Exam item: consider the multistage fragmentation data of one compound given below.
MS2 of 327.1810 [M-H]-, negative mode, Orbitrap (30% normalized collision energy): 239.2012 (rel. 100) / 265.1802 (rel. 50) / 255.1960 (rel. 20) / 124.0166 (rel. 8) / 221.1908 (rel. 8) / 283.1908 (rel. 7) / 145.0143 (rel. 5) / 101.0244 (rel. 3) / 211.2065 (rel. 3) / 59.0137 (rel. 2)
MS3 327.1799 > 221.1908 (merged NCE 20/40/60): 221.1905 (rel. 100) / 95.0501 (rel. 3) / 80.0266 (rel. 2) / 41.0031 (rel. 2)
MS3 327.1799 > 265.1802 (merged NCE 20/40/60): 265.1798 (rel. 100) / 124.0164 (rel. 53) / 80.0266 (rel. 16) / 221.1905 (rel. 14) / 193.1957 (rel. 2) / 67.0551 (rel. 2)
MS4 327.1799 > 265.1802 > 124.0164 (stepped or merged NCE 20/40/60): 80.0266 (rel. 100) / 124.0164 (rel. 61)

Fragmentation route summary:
C17H27O6- -(C2H2O5)-> C15H25O-
C17H27O6- -(CH2O3)-> C16H25O3- -(C10H21)-> C6H4O3-
Formula: C17H28O6
Smiles: CCCCCCCCCCC(C(=O)O)C1(C(=O)O)CCC(=O)O1
Name: Spiculisporic acid
